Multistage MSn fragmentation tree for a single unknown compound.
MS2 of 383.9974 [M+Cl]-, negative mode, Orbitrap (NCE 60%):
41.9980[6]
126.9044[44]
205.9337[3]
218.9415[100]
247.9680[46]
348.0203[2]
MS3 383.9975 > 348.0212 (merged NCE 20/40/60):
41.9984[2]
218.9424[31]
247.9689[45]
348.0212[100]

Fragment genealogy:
C11H16ClIN3O2- -(ClH)-> C11H15IN3O2-
1. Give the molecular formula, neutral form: C11H16IN3O2
2. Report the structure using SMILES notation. CC(C)(C)OC(=O)N1CCc2nc(I)[nH]c2C1
